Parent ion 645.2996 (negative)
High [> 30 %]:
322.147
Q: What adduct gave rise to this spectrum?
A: [2M-H]-
Q: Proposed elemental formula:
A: C17H22FNO4
Q: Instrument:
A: Bruker timsTOF Pro 2
Q: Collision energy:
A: 20 eV
Q: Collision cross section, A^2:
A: 243.6
